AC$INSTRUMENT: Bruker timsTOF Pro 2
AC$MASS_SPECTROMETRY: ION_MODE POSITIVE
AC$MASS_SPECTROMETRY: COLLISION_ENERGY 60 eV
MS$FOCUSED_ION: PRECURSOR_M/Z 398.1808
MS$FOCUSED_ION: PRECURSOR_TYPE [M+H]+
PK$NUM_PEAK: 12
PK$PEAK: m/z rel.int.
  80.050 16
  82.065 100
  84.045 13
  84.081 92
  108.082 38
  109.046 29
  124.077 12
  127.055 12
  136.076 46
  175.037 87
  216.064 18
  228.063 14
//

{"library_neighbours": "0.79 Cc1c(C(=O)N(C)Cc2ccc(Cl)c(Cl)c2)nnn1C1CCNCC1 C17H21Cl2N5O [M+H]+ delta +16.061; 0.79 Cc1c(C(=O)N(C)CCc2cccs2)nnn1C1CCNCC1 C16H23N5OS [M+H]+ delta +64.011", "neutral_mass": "397.1726", "formula": "C18H22F3N5O2", "fragments": "216.064 C10H9F3NO+, 175.037 C8H6F3O+, 136.076 C8H10NO+, 84.081 C5H10N+, 82.065 C5H8N+", "smiles": "FC(F)(F)Oc1cccc(CN(C)C(=O)c2nnn(C3CCNCC3)c2C)c1"}
